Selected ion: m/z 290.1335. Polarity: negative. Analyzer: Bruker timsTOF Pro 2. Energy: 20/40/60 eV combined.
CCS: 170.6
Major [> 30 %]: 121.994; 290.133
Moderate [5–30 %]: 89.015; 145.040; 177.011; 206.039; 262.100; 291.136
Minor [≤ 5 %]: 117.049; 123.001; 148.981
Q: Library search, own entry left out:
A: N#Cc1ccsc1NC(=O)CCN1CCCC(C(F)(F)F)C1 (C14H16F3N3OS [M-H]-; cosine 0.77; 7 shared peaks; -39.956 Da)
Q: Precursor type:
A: [M-H]-
Q: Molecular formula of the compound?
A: C15H21N3OS
Q: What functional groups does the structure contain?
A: amide, tertiary amine, nitrile, thiophene
Q: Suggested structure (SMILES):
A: CC(C)CN(CCC(=O)Nc1sccc1C#N)C1CC1
